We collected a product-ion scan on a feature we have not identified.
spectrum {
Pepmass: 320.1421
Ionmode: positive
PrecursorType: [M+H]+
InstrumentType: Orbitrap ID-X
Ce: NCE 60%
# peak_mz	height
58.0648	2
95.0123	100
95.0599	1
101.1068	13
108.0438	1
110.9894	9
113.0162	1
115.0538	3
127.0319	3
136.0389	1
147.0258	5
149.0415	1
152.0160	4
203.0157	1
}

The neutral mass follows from [M+H]+ as 320.1421 - 1.0073 = 319.1348 Da.
Within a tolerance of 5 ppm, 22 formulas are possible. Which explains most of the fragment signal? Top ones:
C15H23ClFNO3 -0.7 ppm, 74%
C13H19F2N3O4 +1.4 ppm, 81%
C16H21N3O2S -2.0 ppm, 100%
C18H22ClNO2 +2.9 ppm, 74%
C17H22NO3P +3.4 ppm, 74%
Note: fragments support C16H21N3O2S best. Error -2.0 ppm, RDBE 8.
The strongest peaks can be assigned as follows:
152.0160 C7H6NOS+, loss of C9H16N2O
147.0258 C9H7S+, loss of C7H15N3O2
101.1068 C5H13N2+, loss of C11H9NO2S
95.0123 C5H3O2+, loss of C11H19N3S
Proposed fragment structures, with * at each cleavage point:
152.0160 *C(=O)NCC(*)c1ccsc1
101.1068 *N1CCN(C)CC1
95.0123 *C(=O)c1ccco1
The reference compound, CN1CCN(C(CNC(=O)c2ccco2)c2ccsc2)CC1, has the formula C16H21N3O2S.
